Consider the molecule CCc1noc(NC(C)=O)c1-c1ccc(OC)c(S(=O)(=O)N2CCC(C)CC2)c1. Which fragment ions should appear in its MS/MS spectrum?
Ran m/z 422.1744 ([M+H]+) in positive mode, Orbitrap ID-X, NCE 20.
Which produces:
98.096 Th / 16 = C6H12N+
162.055 Th / 12
298.111 Th / 14
308.095 Th / 12
363.137 Th / 35 = C18H23N2O4S+
367.131 Th / 21
380.163 Th / 21 = C18H26N3O4S+
422.174 Th / 100 = C20H28N3O5S+
